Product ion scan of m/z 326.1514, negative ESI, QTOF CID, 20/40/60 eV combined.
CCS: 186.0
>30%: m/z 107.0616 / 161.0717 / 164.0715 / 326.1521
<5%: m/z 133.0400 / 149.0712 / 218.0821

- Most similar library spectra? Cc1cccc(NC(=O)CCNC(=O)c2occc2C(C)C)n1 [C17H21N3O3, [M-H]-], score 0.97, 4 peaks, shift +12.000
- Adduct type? [M-H]-
- So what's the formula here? C18H21N3O3
- Which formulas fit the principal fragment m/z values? 164.0715 C9H10NO2-, 161.0717 C9H9N2O-, 149.0712 C8H9N2O-, 107.0616 C6H7N2-
- Present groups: amide, benzene ring, pyridine
- What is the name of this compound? 3-[(4-ethoxyphenyl)formamido]-N-(5-methylpyridin-2-yl)propanamide
- Structure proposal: CCOc1ccc(C(=O)NCCC(=O)Nc2ccc(C)cn2)cc1
